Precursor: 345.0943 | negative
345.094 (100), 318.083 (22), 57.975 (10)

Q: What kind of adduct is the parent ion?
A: [M-H]-
Q: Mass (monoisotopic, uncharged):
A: 346.1019
Q: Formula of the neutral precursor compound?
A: C17H19ClN4S
Q: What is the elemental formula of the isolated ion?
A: C17H18ClN4S-
Q: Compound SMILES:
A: c1(Cl)cccc(NC2=NC(=S)N(CC#N)C23CCC(C)CC3)c1
Q: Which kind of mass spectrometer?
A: Orbitrap ID-X
Q: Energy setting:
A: merged NCE 20/45/60
